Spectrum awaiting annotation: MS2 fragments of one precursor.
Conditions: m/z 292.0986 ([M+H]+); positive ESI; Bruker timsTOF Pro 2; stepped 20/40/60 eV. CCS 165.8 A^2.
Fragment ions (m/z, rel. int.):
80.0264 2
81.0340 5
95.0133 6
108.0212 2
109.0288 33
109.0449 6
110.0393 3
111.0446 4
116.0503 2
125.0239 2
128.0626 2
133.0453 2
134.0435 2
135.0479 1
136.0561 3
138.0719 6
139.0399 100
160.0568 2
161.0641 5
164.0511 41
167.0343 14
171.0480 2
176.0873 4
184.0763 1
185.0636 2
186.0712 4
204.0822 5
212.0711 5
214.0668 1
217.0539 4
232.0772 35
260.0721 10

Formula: C15H14FNO4
Smiles: COC(=O)Cc1occc1C(=O)Nc1ccc(C)c(F)c1
